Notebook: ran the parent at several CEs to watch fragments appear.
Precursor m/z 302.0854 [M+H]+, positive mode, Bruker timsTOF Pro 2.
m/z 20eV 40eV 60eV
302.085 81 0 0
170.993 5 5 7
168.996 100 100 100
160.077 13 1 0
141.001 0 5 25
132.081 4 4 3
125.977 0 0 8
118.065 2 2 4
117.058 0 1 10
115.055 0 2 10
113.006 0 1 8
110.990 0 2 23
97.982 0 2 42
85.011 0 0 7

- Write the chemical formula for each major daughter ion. 168.996 C7H5O3S+; 160.077 C10H10NO+; 141.001 C6H5O2S+; 115.055 C9H7+; 110.990 C5H3OS+; 97.982 C4H2OS+
- Identify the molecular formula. C16H15NO3S
- What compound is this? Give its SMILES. COC(=O)c1ccc(C(=O)N2c3ccccc3CC2C)s1
